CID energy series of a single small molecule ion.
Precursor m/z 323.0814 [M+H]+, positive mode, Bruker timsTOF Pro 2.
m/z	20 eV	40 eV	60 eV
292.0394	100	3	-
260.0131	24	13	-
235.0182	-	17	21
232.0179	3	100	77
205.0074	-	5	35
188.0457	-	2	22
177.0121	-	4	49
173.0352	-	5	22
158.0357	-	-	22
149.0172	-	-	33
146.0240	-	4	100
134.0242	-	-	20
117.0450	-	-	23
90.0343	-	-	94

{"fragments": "292.0394 C12H10N3O4S+; 260.0131 C11H6N3O3S+; 235.0182 C10H7N2O3S+; 232.0179 C10H6N3O2S+; 205.0074 C9H5N2O2S+; 188.0457 C9H6N3O2+; 177.0121 C8H5N2OS+; 173.0352 C9H5N2O2+", "formula": "C13H14N4O4S", "smiles": "CNC(=O)CSc1nc2nc(C)cc(C(=O)OC)c2c(=O)[nH]1", "name": "methyl 7-methyl-2-{[(methylcarbamoyl)methyl]sulfanyl}-4-oxo-3H,4H-pyrido[2,3-d]pyrimidine-5-carboxylate"}
